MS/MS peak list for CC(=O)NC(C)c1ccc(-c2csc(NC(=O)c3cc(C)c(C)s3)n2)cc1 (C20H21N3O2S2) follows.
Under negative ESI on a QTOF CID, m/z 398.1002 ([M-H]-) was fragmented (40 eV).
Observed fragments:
70.997[3]
111.027[50] C6H7S-
159.028[19]
179.028[100]
200.040[8] C11H8N2S-
218.065[53]
227.027[6] C12H7N2OS-
259.079[26]
286.066[21] C14H12N3O2S-
339.064[29] C18H15N2OS2-
340.059[9] C17H14N3OS2-
398.103[46] C20H20N3O2S2-
